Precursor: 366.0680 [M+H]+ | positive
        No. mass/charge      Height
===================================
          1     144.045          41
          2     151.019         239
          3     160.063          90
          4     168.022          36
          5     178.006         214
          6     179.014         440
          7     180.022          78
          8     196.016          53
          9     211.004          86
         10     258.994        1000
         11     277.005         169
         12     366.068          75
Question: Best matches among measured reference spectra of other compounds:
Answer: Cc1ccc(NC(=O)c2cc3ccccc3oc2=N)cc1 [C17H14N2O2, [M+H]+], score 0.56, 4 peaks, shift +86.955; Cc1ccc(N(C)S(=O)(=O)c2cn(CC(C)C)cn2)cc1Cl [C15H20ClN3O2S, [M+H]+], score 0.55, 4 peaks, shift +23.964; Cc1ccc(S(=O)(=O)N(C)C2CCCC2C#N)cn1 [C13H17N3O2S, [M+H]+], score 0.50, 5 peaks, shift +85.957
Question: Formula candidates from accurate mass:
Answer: C12H17FN3O5PS (-0.9 ppm), C16H16ClN3O3S (+1.7 ppm), C12H14F6NO3P (-2.3 ppm); 67 CHNOPSFCl formulas within 5 ppm
Question: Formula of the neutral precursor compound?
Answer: C16H16ClN3O3S
Question: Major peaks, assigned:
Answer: 258.994 C9H8ClN2O3S+, 180.022 C9H7ClNO+, 178.006 C9H5ClNO+, 144.045 C9H6NO+
Question: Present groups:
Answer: lactam, aniline nitrogen, sulfonamide, benzene ring, aryl chloride
Question: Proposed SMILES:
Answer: O=S(N)(=O)c1cc2c(cc1Cl)NC(C)N(c1ccccc1C)C2=O
Question: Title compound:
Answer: BIDD:GT0410
Question: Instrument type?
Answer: Orbitrap ID-X
Question: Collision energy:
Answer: NCE 20/30/60 merged
